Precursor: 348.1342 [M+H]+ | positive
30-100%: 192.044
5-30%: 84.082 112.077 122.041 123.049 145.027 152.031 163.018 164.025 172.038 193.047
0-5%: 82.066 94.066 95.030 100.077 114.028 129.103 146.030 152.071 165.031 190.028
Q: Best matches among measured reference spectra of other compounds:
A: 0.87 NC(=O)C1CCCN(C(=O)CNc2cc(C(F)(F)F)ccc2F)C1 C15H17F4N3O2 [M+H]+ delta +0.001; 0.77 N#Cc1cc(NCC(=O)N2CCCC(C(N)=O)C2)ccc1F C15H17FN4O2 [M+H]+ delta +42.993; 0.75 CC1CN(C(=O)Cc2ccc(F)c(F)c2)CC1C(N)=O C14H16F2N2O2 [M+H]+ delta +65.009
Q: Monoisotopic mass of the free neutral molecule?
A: 347.1257
Q: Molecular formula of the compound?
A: C15H17F4N3O2
Q: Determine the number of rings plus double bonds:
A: 7
Q: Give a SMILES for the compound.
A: NC(=O)C1CCCN(C(=O)CNc2ccc(F)c(C(F)(F)F)c2)C1
Q: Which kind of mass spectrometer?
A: Bruker timsTOF Pro 2
Q: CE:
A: 60 eV
Q: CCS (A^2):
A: 176.1
